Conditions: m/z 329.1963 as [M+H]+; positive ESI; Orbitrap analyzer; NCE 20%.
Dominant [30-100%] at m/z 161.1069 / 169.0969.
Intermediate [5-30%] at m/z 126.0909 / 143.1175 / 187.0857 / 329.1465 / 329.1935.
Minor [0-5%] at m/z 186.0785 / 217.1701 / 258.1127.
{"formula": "C18H24N4O2", "fragments": "169.0969 C8H13N2O2+, 161.1069 C10H13N2+, 143.1175 C7H15N2O+", "smiles": "CCn1cc(NC(=O)NCCCN2CCCC2=O)c2ccccc21"}
